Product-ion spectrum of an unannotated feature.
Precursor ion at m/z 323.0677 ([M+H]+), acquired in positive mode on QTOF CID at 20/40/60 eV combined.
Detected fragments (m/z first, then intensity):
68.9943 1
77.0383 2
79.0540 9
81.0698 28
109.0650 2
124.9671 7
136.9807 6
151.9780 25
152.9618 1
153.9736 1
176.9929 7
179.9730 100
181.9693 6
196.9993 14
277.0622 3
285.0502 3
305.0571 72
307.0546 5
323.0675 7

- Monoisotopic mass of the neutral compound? 322.0599
- Give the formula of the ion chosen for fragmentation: C12H14F3N2O3S+
- What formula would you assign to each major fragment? 305.0571 C12H12F3N2O2S+; 179.9730 C5HF3NOS+; 81.0698 C6H9+
- Which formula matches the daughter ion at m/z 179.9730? C5HF3NOS+
- Precursor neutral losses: H2O (water) to 305.0571
- What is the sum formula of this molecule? C12H13F3N2O3S
- RDBE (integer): 6
- Can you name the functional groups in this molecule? carboxylic acid; amide; thiazole; trifluoromethyl
- Deduced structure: C1CC(C(=O)O)CCC1NC(=O)c1ncsc1C(F)(F)F
